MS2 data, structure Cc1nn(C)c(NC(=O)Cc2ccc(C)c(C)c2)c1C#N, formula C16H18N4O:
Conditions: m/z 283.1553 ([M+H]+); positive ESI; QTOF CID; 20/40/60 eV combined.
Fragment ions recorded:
s 30-100%:
137.0828 [C6H9N4+]
m 5-30%:
119.0863 [C9H11+], 122.0593
w 0-5%:
91.0550 [C7H7+], 121.0514 [C5H5N4+], 283.1559 [C16H19N4O+]
